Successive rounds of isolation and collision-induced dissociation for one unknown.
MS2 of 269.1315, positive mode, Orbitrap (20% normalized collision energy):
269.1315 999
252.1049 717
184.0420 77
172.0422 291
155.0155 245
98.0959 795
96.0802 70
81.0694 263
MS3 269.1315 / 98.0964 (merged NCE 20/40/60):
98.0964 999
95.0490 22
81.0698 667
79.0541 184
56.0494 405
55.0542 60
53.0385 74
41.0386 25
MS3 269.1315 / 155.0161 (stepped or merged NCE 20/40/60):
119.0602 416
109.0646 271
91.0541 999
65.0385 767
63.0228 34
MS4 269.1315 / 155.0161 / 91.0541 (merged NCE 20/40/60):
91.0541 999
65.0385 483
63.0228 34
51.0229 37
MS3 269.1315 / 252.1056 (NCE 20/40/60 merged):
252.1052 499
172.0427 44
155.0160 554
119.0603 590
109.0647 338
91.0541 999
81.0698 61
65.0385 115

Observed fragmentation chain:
C13H21N2O2S+, minus C7H9NO2S gives C6H12N+
C13H21N2O2S+, minus C6H14N2 gives C7H7O2S+, minus O2S gives C7H7+
C13H21N2O2S+, minus H3N gives C13H18NO2S+
Precursor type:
[M+H]+
Formula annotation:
C13H20N2O2S
Structure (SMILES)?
Cc1ccc(S(=O)(=O)NC2CCCCC2N)cc1
